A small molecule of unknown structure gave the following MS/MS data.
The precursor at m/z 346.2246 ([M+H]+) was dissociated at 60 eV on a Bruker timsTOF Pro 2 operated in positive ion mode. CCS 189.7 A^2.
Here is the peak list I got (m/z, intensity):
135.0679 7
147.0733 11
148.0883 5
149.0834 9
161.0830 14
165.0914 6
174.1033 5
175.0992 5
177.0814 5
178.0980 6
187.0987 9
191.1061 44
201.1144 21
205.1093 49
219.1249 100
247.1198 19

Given [M+H]+, one obtains M = 346.2246 - 1.0073 = 345.2173 Da.
The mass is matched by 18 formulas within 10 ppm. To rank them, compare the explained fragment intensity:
C18H27N5O2 +2.5 ppm, 96%
C16H26F3N5 +9.5 ppm, 81%
C16H32N3O3P -2.3 ppm, 77%
C17H31NO6 +6.3 ppm, 71%
Formula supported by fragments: C18H27N5O2, +2.5 ppm, RDBE 8.
Explained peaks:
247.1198 C12H15N4O2+, loss of C6H13N
219.1249 C11H15N4O+, loss of C7H13NO
205.1093 C10H13N4O+, loss of C8H15NO
201.1144 C11H13N4+, loss of C7H15NO2
187.0987 C10H11N4+, loss of C8H17NO2
178.0980 C9H12N3O+, loss of C9H16N2O
161.0830 C8H9N4+, loss of C10H19NO2
149.0834 C7H9N4+, loss of C11H19NO2
135.0679 C6H7N4+, loss of C12H21NO2
Observed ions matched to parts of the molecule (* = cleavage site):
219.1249 *c1cc(N2CC(O)CC2CN(C)C)ncn1
201.1144 *c1cc(N2CC(*)CC2CN(C)C)ncn1
178.0980 *CC1CC(O)CN1c1cc(*)ncn1
Answer: C18H27N5O2, CN(C)CC1CC(O)CN1c1cc(N2CC3(CC=CCO3)C2)ncn1
